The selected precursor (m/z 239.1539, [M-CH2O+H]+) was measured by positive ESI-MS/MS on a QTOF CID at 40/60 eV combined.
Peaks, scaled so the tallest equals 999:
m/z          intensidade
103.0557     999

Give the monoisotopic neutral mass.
268.1576
Formula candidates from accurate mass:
C17H20N2O (-1.4 ppm), C14H21FN2O2 (-5.7 ppm), C10H25N2O4P (+7.4 ppm), C11H22F2N2O3 (-9.9 ppm); 14 CHNOPSFCl formulas within 10 ppm
Formula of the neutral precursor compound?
C17H20N2O
Proposed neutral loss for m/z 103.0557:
C8H12N2
Resolved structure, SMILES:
C(N)(Cc1ccccc1)C(=O)NCc1ccc(C)cc1
